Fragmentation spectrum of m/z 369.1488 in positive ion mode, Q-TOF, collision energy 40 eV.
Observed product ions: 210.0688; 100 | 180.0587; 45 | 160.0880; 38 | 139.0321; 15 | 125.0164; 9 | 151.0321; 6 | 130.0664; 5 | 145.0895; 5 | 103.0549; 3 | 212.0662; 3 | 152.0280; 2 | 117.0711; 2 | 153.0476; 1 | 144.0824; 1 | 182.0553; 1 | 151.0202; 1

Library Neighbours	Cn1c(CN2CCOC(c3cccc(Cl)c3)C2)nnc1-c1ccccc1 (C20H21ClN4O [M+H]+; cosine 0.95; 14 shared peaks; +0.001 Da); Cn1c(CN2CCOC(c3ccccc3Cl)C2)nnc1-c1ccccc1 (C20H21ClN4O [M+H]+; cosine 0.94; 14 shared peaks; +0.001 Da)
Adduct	[M+H]+
Candidate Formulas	C20H21ClN4O (+3.1 ppm), C15H26FO7P (+4.1 ppm), C12H25ClN6O3S (+4.9 ppm), C10H24F4N6S2 (-6.7 ppm), C14H26ClFN4O2S (-9.2 ppm); 95 CHNOPSFCl formulas within 10 ppm
Formula	C20H21ClN4O
Rdbe	12
Smiles	Cn1c(CN2CCOC(c3ccc(Cl)cc3)C2)nnc1-c1ccccc1
